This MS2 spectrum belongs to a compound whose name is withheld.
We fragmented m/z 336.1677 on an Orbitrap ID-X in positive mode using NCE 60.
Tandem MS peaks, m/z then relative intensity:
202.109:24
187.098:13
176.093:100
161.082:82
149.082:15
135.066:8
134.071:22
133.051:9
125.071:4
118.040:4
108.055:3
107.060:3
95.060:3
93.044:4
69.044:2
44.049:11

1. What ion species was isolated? [M+H]+
2. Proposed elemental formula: C16H17N9
3. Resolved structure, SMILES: c1cn2nccc2nc1N1CCN(c2ncnc3c2ncn3C)CC1
